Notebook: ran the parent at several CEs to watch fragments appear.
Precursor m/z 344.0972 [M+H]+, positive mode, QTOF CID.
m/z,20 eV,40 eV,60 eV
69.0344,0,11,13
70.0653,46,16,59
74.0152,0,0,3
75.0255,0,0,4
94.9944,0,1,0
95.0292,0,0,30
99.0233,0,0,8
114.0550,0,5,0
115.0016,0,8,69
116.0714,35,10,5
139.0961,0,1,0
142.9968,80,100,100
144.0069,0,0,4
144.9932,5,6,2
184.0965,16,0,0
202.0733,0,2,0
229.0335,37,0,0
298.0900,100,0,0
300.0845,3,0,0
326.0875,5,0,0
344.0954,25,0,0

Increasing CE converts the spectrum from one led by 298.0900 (C14H17FNO3S+) to one led by 142.9968 (C6H4FOS+).
MolecularFormula: C15H18FNO5S
Give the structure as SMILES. CC(CC(=O)N1CCCC1C(=O)O)S(=O)(=O)c1ccc(F)cc1
